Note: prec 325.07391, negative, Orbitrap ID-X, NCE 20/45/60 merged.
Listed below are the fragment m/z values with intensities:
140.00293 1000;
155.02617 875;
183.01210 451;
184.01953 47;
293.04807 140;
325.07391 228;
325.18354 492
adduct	[M-H]-
formula	C18H15ClN2O2
smiles	c1ncc2ccccc2c1NC(=O)Cc1cc(Cl)ccc1OC
